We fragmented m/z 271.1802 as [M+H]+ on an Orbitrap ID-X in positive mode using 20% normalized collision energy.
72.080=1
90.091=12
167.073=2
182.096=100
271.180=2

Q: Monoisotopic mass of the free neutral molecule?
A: 270.1732
Q: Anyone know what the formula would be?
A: C17H22N2O
Q: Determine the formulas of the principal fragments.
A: 182.096 C13H12N+; 90.091 C4H12NO+
Q: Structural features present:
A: tertiary amine; benzene ring; pyridine
Q: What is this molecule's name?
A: UNII-WC177DTO9Q
Q: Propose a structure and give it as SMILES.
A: CN(C)CCOC(C)(c1ccccc1)c1ccccn1
